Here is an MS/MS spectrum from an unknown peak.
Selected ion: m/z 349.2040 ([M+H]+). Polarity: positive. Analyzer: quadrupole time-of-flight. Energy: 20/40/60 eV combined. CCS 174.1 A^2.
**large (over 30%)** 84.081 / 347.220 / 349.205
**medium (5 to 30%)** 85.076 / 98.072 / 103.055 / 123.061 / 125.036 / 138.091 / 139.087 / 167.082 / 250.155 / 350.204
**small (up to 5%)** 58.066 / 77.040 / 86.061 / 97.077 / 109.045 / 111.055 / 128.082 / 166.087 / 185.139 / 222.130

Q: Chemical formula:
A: C18H25FN4O2
Q: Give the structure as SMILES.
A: O=C(CC(C)c1ccc(F)cc1)NC(C)(C)c1noc(CN(C)C)n1
Q: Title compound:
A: N-(2-{5-[(dimethylamino)methyl]-1,2,4-oxadiazol-3-yl}propan-2-yl)-3-(4-fluorophenyl)butanamide
